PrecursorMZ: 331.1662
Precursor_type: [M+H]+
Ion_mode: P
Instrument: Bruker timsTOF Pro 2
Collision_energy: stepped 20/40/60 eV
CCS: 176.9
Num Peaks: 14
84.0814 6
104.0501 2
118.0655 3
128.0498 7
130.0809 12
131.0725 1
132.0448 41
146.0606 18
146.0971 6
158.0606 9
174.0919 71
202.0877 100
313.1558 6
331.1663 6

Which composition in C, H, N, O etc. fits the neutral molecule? C18H22N2O4
What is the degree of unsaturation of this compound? 9
Proposed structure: C1CCN(C(=O)CCC2Cc3ccccc3NC2=O)C(C(=O)O)C1
Substance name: 1-[3-(2-oxo-1,2,3,4-tetrahydroquinolin-3-yl)propanoyl]piperidine-2-carboxylic acid
